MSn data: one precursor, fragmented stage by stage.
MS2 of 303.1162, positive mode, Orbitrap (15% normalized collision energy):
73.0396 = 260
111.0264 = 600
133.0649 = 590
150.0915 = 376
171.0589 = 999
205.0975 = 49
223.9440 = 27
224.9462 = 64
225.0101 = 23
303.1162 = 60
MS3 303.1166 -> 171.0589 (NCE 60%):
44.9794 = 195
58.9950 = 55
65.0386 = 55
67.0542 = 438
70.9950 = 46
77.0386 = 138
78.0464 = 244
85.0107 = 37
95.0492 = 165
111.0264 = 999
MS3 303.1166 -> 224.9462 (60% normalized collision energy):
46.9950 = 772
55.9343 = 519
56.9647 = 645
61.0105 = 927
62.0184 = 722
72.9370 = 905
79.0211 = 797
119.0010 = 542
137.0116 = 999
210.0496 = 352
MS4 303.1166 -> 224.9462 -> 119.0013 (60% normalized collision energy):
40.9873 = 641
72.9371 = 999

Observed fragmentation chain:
C16H19N2O2S+ -(C9H8O)-> C7H11N2OS+
Q: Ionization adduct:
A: [M+H]+
Q: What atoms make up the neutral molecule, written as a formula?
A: C16H18N2O2S
Q: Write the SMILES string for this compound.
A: Cc1ccc(CNC(=O)NC2c3ccccc3CC2O)s1
Q: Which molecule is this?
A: 1-[(1R,2S)-2-hydroxy-2,3-dihydro-1H-inden-1-yl]-3-[(5-methylthiophen-2-yl)methyl]urea
